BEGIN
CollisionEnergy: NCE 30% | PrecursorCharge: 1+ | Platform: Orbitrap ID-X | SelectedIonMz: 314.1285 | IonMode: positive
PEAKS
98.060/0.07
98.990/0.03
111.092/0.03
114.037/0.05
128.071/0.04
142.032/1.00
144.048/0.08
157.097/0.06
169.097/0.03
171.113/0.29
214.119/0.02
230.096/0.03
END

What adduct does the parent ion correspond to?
[M+H]+
Molecular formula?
C12H19N5O3S
Connectivity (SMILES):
COC(=O)N1CCN(CCNC(=O)c2snnc2C)CC1
